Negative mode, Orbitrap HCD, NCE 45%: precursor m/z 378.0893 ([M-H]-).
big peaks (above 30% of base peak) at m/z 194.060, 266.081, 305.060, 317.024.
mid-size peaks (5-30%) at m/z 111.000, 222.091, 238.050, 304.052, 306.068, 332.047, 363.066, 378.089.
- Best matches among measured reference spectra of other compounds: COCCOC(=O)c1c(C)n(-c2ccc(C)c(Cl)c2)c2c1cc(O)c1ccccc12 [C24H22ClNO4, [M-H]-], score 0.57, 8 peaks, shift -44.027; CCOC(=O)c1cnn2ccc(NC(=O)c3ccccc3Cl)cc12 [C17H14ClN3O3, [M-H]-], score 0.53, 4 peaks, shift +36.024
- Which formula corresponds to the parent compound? C22H18ClNO3
- What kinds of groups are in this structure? ester; ketone; benzene ring; aryl chloride
- Structure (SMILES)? CCOC(=O)C1=C(C)NC2=C(C(=O)c3ccccc32)C1c1cccc(Cl)c1
